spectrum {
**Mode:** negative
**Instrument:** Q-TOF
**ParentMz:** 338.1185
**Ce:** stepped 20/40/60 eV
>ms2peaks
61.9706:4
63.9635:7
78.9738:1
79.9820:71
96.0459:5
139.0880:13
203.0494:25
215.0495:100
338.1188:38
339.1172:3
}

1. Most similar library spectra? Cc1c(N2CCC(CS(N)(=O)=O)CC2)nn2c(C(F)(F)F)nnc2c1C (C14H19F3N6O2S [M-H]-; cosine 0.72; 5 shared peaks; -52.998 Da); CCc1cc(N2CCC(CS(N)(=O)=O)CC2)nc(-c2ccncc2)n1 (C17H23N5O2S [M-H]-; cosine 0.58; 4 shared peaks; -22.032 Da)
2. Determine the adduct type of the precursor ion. [M-H]-
3. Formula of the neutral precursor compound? C15H21N3O4S
4. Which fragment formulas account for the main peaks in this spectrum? 215.0495 C8H11N2O3S-, 203.0494 C7H11N2O3S-, 139.0880 C7H11N2O-, 79.9820 H2NO2S-, 63.9635 O2S-
5. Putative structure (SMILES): N1(S(=O)(=O)NC(C)c2c(C)noc2C)CCCC1c1ccco1
